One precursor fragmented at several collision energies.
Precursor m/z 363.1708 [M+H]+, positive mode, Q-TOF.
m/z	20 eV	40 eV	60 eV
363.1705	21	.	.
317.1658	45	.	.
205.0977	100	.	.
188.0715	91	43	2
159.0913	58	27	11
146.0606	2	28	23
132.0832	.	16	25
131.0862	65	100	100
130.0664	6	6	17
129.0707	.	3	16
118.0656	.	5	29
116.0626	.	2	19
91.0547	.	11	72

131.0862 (C10H11+) becomes the base peak at high energy, while 205.0977 (C11H13N2O2+) holds that role at low energy.
1. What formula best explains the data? C22H22N2O3
2. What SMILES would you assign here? O=C(NC(Cc1c[nH]c2ccccc12)C(=O)O)C1CCc2ccccc2C1
